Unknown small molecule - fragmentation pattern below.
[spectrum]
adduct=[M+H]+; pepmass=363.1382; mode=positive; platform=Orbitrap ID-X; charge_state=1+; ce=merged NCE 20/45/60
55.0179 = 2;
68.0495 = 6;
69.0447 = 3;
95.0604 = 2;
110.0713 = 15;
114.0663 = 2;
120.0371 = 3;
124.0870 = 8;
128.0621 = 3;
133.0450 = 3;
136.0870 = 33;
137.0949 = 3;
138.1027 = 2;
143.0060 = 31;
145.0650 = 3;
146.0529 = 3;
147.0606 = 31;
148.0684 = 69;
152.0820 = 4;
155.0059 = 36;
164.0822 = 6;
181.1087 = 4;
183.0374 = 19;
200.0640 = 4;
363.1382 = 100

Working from [M+H]+: M = 363.1382 - 1.0073 = 362.1309 Da.
Mass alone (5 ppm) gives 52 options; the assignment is C18H20ClFN4O, error -0.1 ppm, RDBE 10.
Assigned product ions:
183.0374 C10H9ClF+, loss of C8H12N4O
155.0059 C8H5ClF+, loss of C10H16N4O
148.0684 C10H9F+, loss of C8H12ClN4O
147.0606 C10H8F+, loss of C8H13ClN4O
143.0060 C7H5ClF+, loss of C11H16N4O
136.0870 C7H10N3+, loss of C11H11ClFNO
124.0870 C6H10N3+, loss of C12H11ClFNO
110.0713 C5H8N3+, loss of C13H13ClFNO
68.0495 C4H6N+, loss of C14H15ClFN3O
Annotated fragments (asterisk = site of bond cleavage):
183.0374 *CC1(c2ccc(F)cc2Cl)CC1
148.0684 *CC1(c2ccc(F)cc2*)CC1
147.0606 *CC1(c2ccc(F)cc2*)CC1
136.0870 *C1CCc2nnc(C)n2C1
Output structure Cc1nnc2n1CC(C(=O)NCC1(c3ccc(F)cc3Cl)CC1)CC2, formula C18H20ClFN4O.
